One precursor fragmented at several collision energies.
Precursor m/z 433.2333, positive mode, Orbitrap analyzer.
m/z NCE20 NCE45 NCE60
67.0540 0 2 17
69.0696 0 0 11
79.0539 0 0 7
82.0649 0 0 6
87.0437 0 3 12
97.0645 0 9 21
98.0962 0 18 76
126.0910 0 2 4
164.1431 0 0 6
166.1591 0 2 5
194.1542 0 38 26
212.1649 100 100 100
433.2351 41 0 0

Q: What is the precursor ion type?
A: [M+H]+
Q: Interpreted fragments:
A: 212.1649 C12H22NO2+; 194.1542 C12H20NO+; 98.0962 C6H12N+; 97.0645 C6H9O+; 87.0437 C4H7O2+; 69.0696 C5H9+; 67.0540 C5H7+
Q: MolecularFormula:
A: C23H32N2O6
Q: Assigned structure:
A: OC1(CN2CCC(COc3noc4cccc(OC5CCOC5)c34)CC2)CCOCC1
